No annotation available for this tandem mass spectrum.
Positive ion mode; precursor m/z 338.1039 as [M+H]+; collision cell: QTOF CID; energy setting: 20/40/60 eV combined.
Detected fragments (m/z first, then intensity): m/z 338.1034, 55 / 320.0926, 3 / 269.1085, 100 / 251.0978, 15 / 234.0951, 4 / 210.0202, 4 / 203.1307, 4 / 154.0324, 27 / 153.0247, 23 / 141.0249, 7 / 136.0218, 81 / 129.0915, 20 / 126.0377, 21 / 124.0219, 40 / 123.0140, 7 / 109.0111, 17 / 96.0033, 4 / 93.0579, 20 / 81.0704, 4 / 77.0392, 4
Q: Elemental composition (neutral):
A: C14H18F3NO3S
Q: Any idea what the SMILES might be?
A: O=S(c1ccccc1NCC1(CO)CCOCC1)C(F)(F)F
